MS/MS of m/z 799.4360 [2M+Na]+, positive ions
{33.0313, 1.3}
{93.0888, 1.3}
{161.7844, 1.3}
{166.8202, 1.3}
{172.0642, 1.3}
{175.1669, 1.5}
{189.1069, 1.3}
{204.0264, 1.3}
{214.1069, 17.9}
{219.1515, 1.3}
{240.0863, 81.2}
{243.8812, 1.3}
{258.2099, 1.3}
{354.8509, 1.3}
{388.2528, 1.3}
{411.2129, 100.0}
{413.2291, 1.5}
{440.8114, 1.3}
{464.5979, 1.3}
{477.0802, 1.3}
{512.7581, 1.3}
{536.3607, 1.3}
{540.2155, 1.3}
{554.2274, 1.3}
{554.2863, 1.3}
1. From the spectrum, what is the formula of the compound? C19H28N6O3
2. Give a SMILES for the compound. C(NC(=O)NC(C)C1CC(C(=O)O)C1(C)C)(c1nccn1C)c1nccn1C
3. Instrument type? Bruker timsTOF Pro 2
4. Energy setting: 20/40/60 eV combined
5. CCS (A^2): 276.0
